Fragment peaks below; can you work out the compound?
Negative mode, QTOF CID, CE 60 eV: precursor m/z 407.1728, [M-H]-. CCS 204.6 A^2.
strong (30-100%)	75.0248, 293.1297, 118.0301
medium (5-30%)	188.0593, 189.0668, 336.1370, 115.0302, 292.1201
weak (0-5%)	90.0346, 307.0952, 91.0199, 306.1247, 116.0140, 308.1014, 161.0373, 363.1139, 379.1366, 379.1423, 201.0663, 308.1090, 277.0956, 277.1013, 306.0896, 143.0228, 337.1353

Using [M-H]-, the arithmetic 407.1728 + 1.0073 gives 408.1801 Da for M.
10 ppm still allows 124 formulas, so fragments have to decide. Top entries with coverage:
C22H24N4O4 +0.8 ppm, 98%
C15H24N10O2S -0.9 ppm, 95%
C17H27F3N4O2S -1.5 ppm, 96%
C12H22F2N10O4 +1.8 ppm, 94%
C17H25ClN8O2 +2.9 ppm, 95%
Result: C22H24N4O4 (+0.8 ppm, RDBE 13). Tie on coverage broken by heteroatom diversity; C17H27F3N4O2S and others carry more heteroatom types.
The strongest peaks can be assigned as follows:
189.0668 C10H9N2O2-, loss of C12H14N2O2
188.0593 C10H8N2O2-, loss of C12H15N2O2
118.0301 C7H4NO-, loss of C15H19N3O3
115.0302 C7H3N2-, loss of C15H20N2O4
90.0346 C6H4N-, loss of C16H19N3O4
75.0248 C6H3-, loss of C16H20N4O4
Explained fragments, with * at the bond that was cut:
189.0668 *c1ccc2c(=O)n(CC)c(=O)[nH]c2c1
188.0593 *c1ccc2c(=O)n(CC)c(=O)[nH]c2c1
90.0346 *Nc1cccc(*)c1
75.0248 *c1cccc(*)c1
The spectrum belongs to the C22H24N4O4 compound CCN(CC)C(=O)c1cccc(NC(=O)c2ccc3c(=O)n(CC)c(=O)[nH]c3c2)c1.
